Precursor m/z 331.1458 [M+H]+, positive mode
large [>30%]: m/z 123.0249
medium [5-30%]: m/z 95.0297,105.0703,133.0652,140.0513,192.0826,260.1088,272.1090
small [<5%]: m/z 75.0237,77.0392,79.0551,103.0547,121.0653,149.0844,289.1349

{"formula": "C18H19FN2O3", "fragments": "272.1090 C16H15FNO2+; 192.0826 C11H11FNO+; 133.0652 C9H9O+; 123.0249 C7H4FO+; 95.0297 C6H4F+", "groups": "amide; benzene ring; pyrrolidine; furan; aryl fluoride", "smiles": "C1CCN(C(=O)c2ccccc2F)C1c1ccc(CNC(C)=O)o1", "name": "N-({5-[1-(2-fluorobenzoyl)pyrrolidin-2-yl]furan-2-yl}methyl)acetamide", "instrument": "Bruker timsTOF Pro 2", "collision_energy": "stepped 20/40/60 eV", "ccs": "168.2"}
